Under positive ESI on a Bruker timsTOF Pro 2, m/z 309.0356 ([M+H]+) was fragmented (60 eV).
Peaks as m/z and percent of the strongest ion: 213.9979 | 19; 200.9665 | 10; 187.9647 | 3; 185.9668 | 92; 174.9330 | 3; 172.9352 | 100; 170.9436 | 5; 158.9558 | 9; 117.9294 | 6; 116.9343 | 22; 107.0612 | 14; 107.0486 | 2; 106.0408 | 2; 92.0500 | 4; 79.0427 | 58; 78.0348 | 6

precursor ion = C12H14BrN4O+
fragments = 213.9979 C7H9BrN3+, 200.9665 C6H6BrN2O+, 185.9668 C5H5BrN3+, 172.9352 C4H2BrN2O+, 158.9558 C4H4BrN2+, 107.0612 C6H7N2+, 79.0427 C5H5N+, 78.0348 C5H4N+
formula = C12H13BrN4O
rdbe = 8
groups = amide, pyridine, pyrazole, aryl bromide
smiles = CCn1cc(Br)c(C(=O)N(C)c2cccnc2)n1
